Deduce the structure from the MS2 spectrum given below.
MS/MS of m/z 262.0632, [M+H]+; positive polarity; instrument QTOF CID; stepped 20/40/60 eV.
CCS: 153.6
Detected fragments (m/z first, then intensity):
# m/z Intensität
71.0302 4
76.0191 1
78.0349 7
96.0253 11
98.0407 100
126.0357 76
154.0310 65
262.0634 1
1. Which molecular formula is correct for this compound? C12H8FN3O3
2. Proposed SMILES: O=c1ccc(F)cn1Cc1nc(-c2ccoc2)no1
